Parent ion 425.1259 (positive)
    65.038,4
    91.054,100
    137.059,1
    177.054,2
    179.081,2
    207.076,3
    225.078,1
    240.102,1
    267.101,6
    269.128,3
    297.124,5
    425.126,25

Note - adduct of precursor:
[M+H]+
Formulas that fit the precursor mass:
C12H19F3N10S2 (-0.3 ppm), C23H21ClN2O4 (-0.9 ppm), C17H26Cl2N2O6 (+4.3 ppm); 121 CHNOPSFCl formulas within 5 ppm
Which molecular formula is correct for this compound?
C23H21ClN2O4
Top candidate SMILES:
COc1cccc(C=NNC(=O)COc2ccc(Cl)cc2)c1OCc1ccccc1
MS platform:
Orbitrap ID-X
Energy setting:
stepped or merged NCE 20/30/60
